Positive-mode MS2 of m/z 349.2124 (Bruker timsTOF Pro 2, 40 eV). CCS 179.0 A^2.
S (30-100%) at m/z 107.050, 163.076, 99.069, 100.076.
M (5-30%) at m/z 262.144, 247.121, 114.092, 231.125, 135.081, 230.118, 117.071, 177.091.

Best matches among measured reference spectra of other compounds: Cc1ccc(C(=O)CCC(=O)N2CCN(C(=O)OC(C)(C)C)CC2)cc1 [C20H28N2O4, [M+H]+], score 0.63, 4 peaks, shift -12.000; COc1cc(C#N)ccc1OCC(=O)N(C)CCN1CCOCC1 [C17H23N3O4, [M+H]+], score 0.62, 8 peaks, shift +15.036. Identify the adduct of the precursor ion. [M+H]+. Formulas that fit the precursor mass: C19H28N2O4 (+0.6 ppm), C19H34ClFS (-0.7 ppm), C17H30F2N2OS (+1.2 ppm); 30 CHNOPSFCl formulas within 10 ppm. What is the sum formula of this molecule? C19H28N2O4. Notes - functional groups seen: amide; methoxy; tertiary amine; benzene ring; morpholine. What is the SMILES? C1CN(CCN(C)C(=O)COc2ccc(C=CC)cc2OC)CCO1.
